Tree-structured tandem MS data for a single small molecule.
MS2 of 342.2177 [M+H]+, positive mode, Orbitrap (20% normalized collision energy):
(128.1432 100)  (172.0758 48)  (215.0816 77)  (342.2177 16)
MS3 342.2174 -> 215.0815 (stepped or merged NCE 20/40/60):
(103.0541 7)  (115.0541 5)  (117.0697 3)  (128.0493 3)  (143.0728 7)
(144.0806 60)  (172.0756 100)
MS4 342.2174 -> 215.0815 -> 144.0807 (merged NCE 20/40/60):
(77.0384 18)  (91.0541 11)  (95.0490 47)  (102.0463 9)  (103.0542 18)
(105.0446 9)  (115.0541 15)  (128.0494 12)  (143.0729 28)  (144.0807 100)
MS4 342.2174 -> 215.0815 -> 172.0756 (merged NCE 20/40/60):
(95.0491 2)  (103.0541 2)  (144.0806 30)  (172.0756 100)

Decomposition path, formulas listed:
C20H28N3O2+ -(C8H17N)-> C12H11N2O2+ -(C2HNO2)-> C10H10N+
C20H28N3O2+ -(C8H17N)-> C12H11N2O2+ -(CHNO)-> C11H10NO+
formula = C20H27N3O2
smiles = CC(C)C1CCCN(C(=O)NCc2cc3ccccc3n(C)c2=O)C1
